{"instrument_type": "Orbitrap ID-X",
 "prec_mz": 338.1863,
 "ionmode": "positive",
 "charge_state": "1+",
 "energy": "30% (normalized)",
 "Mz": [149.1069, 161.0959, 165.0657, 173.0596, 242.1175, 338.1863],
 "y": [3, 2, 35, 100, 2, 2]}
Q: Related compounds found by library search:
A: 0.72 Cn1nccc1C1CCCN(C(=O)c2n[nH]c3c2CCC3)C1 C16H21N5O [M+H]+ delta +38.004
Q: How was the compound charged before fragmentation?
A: [M+H]+
Q: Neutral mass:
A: 337.1790
Q: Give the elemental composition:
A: C20H23N3O2
Q: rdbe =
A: 11
Q: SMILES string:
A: Cc1nn(C)cc1C1CCCN1C(=O)c1coc2ccc(CC)cc12
